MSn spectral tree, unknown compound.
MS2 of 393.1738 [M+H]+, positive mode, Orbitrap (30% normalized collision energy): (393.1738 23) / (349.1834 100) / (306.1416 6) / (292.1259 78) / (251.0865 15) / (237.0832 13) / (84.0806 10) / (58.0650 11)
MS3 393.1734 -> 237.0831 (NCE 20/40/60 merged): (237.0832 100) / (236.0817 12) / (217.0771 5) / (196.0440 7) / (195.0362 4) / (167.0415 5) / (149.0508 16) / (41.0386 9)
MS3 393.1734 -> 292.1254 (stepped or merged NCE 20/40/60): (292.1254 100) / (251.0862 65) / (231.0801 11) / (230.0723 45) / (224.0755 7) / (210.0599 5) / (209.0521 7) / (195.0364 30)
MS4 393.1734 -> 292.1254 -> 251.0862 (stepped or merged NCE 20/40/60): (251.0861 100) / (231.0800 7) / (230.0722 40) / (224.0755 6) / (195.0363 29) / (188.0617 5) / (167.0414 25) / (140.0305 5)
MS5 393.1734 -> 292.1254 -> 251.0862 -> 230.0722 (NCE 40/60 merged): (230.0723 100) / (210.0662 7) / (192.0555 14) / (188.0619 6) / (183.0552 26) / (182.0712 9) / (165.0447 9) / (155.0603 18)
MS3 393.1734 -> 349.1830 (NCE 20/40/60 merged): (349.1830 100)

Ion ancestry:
C19H23F2N4O3+ -(C7H12N2O2)-> C12H11F2N2O+
C19H23F2N4O3+ -(C4H7NO2)-> C15H16F2N3O+ -(C3H5)-> C12H11F2N3O+ -(FH2)-> C12H9FN3O+
C19H23F2N4O3+ -(CO2)-> C18H23F2N4O+
Question: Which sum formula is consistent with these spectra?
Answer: C19H22F2N4O3
Question: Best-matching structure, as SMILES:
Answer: CC1CN(c2c(F)c(N)c3c(=O)c(C(=O)O)cn(C4CC4)c3c2F)CC(C)N1
Question: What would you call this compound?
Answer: sparfloxacin
